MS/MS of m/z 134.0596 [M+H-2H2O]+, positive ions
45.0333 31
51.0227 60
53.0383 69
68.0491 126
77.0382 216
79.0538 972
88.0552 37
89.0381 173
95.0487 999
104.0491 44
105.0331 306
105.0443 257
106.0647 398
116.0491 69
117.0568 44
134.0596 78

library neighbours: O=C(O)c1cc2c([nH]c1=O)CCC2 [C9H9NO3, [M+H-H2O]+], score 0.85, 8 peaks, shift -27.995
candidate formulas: C6H13F2NS (-1.3 ppm), C8H11NO3 (-2.6 ppm)
formula: C8H11NO3
smiles: CCCc1nc(C)c(C(=O)O)o1
name: 4-methyl-2-propyl-1,3-oxazole-5-carboxylic acid
instrument: Orbitrap ID-X
collision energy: 60% (normalized)
